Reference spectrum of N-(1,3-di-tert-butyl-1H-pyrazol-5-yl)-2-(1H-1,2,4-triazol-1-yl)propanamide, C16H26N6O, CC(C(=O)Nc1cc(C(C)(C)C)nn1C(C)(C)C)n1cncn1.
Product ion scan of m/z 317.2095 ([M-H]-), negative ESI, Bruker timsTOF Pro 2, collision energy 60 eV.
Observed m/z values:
peak_list = [(138.104, 100), (164.083, 86), (68.025, 61), (148.052, 36), (149.059, 25), (192.113, 12), (176.083, 7), (122.072, 3), (190.099, 3), (123.081, 2)]
Ion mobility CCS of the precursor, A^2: 185.1
